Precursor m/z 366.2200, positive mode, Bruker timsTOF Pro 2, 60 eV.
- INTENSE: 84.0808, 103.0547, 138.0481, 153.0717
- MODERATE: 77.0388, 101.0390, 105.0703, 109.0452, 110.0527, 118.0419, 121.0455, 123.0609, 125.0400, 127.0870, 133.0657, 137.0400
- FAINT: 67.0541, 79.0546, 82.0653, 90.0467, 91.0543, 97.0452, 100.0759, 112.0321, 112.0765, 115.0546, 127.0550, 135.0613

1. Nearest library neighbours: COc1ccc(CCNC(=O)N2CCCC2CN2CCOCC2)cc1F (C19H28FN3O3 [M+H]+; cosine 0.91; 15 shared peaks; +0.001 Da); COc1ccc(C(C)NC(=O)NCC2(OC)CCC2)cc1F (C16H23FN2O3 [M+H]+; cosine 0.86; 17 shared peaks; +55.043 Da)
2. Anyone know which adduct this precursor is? [M+H]+
3. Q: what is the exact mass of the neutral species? 365.2115
4. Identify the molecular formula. C19H28FN3O3
5. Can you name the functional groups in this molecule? methoxy; tertiary amine; urea; benzene ring; morpholine; pyrrolidine; aryl fluoride
6. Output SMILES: C1CN(CC2CCCN2C(=O)NC(C)c2ccc(OC)c(F)c2)CCO1
7. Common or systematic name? (2S)-N-[1-(3-fluoro-4-methoxyphenyl)ethyl]-2-[(morpholin-4-yl)methyl]pyrrolidine-1-carboxamide
